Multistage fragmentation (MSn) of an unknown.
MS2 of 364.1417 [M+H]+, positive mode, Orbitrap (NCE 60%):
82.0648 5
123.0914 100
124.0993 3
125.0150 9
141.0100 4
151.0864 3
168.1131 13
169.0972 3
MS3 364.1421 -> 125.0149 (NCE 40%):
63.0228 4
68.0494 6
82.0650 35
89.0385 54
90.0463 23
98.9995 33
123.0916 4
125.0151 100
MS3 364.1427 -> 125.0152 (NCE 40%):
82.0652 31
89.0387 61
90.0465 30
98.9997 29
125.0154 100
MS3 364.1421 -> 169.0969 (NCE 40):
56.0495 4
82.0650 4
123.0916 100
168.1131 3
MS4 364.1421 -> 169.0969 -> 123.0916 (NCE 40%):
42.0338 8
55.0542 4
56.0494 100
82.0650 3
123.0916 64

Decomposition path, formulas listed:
C18H23ClN3O3+ -(C11H17N3O3)-> C7H6Cl+
C18H23ClN3O3+ -(C11H17N3O3)-> C7H6Cl+
Formula: C18H22ClN3O3
Smiles: CCC(NC(=O)Cc1c(C)nn(C)c1C)(C(=O)O)c1ccc(Cl)cc1
Name: 2-(4-chlorophenyl)-2-[2-(1,3,5-trimethyl-1H-pyrazol-4-yl)acetamido]butanoic acid
